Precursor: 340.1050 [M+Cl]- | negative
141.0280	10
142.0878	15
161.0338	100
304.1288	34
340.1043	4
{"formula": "C13H18F3N3O2", "fragments": "304.1288 C13H17F3N3O2-, 161.0338 C6H4F3N2-, 142.0878 C7H12NO2-", "smiles": "CC(C)(C)C(CO)NC(=O)Nc1ccc(C(F)(F)F)nc1", "instrument": "Bruker timsTOF Pro 2", "collision_energy": "stepped 20/40/60 eV", "ccs": "175.3"}
